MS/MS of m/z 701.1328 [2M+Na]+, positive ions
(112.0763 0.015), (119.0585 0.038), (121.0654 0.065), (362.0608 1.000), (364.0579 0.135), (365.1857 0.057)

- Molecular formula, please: C14H17N3O3S2
- Putative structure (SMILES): COc1cccc(CS(=O)(=O)c2nnc(N3CCCC3)s2)c1
- MS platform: Bruker timsTOF Pro 2
- Energy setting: 20/40/60 eV combined
- Collision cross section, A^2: 250.9
